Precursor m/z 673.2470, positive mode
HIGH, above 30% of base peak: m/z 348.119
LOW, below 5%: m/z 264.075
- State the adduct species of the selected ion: [2M+Na]+
- So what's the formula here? C15H15N7O2
- Main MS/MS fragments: 348.119 C15H15N7NaO2+
- SMILES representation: CC(NC(=O)c1cnc(Oc2ccccc2)cn1)c1nnnn1C
- Which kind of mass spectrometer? Bruker timsTOF Pro 2
- Collision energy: 20/40/60 eV combined
- CCS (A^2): 262.3
